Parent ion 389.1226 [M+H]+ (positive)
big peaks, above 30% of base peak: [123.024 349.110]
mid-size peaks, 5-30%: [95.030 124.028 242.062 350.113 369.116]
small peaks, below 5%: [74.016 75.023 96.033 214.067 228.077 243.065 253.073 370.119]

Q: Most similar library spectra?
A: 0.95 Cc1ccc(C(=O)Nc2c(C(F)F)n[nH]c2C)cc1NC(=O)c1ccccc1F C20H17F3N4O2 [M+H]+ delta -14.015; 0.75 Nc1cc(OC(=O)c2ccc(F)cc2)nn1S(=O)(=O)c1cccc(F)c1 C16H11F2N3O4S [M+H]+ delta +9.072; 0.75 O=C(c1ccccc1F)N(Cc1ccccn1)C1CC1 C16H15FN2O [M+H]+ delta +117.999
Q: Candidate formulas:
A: C14H27ClFN2O3PS (+0.2 ppm), C19H15F3N4O2 (+1.6 ppm), C12H23F2N4O4PS (+1.9 ppm), C13H26ClFN4O2S2 (-4.3 ppm), C16H24N2O5S2 (+6.9 ppm); 160 CHNOPSFCl formulas within 10 ppm
Q: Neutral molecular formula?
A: C19H15F3N4O2
Q: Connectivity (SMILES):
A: Cc1[nH]nc(C(F)F)c1NC(=O)c1cccc(NC(=O)c2ccc(F)cc2)c1
Q: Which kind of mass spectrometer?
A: Bruker timsTOF Pro 2
Q: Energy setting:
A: 20/40/60 eV combined
Q: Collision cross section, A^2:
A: 198.8
